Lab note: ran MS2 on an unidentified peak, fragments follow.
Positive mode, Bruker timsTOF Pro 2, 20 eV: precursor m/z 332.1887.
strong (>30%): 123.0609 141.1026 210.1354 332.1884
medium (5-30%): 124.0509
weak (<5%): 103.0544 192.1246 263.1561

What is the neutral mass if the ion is [M+H]+? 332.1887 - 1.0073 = 331.1814 Da.
How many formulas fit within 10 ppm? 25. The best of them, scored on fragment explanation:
C14H23F2N5O2 -1.7 ppm, 100%
C17H22FN5O +1.8 ppm, 100%
C17H30FNS2 +3.2 ppm, 75%
C14H26FN5OS -8.4 ppm, 98%
Fragment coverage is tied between C17H22FN5O and C14H23F2N5O2; the assignment is C17H22FN5O (+1.8 ppm, RDBE 9).
Taking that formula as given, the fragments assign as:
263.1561 C15H20FN2O+, loss of C2H3N3
210.1354 C9H16N5O+, loss of C8H7F
141.1026 C7H13N2O+, loss of C10H10FN3
124.0509 C5H6N3O+, loss of C12H17FN2
123.0609 C8H8F+, loss of C9H15N5O
Bond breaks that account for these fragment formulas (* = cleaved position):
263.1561 *CCC(=O)N1CCN(C(C)c2ccccc2F)CC1
210.1354 *N1CCN(C(=O)CCn2cncn2)CC1
124.0509 *C(=O)CCn1cncn1
123.0609 *C(C)c1ccccc1F
All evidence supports C17H22FN5O with the connectivity CC(c1ccccc1F)N1CCN(C(=O)CCn2cncn2)CC1.
